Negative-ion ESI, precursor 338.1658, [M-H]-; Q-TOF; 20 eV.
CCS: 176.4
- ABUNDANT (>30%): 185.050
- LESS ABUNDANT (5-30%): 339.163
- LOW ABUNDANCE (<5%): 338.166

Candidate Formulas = C15H31ClNO3P (+0.2 ppm), C15H25N5O2S (+0.5 ppm), C23H21N3 (-1.4 ppm), C10H26ClN9S (+3.1 ppm), C13H24F3N5S (+7.7 ppm); 30 CHNOPSFCl formulas within 10 ppm
Formula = C15H25N5O2S
Fragments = 185.050 C6H9N4OS-
Rdbe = 6
Groups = amide, thioether
Name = N-cyclohexyl-2-{[1-(oxan-4-yl)-1H-1,2,3,4-tetrazol-5-yl]sulfanyl}propanamide
Smiles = CC(Sc1nnnn1C1CCOCC1)C(=O)NC1CCCCC1
